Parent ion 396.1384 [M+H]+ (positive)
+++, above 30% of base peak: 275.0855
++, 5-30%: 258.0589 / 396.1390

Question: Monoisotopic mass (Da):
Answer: 395.1304
Question: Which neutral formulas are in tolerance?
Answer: C13H29Cl2FN3O3P (+0.9 ppm), C21H21N3O3S (+1.9 ppm), C11H19F6N7S (-3.9 ppm); 137 CHNOPSFCl formulas within 10 ppm
Question: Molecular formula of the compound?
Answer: C21H21N3O3S
Question: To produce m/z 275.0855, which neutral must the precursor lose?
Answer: C7H7NO
Question: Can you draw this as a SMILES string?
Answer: C(=O)(NC(C)(CC)c1nc(-c2ccc(O)c(C(N)=O)c2)cs1)c1ccccc1
Question: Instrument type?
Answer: Bruker timsTOF Pro 2
Question: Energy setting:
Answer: 20 eV
Question: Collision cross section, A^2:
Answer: 198.2
